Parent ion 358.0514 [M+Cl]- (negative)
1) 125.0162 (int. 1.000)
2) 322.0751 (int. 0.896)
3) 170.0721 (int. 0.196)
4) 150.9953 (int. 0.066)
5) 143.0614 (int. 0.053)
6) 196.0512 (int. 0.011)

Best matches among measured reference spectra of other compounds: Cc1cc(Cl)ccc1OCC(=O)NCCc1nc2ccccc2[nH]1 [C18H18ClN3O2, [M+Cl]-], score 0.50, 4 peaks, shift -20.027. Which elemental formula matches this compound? C18H14ClN3O. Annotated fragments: 322.0751 C18H13ClN3O-, 170.0721 C10H8N3-, 125.0162 C7H6Cl-. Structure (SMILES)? C(=O)(Cc1ccc(Cl)cc1)Nc1cnc(-c2ccccc2)nc1. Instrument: Orbitrap ID-X, MSn scans merged into one pseudo-MS2. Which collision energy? merged NCE 15/20/40/60.
